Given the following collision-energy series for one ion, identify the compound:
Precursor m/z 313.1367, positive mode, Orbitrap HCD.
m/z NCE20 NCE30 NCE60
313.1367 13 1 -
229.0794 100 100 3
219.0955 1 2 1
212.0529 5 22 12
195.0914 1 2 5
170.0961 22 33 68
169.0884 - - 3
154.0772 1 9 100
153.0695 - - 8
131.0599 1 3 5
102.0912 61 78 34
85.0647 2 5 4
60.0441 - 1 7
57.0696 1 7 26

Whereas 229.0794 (C13H13N2S+) is the most intense fragment under gentle conditions, 154.0772 (C12H10+) prevails under harsh ones.
Question: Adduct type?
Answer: [M+H]+
Question: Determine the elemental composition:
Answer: C18H20N2OS
Question: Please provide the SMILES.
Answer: CC(C)CC(=O)NC(=S)Nc1ccc2c3c(cccc13)CC2
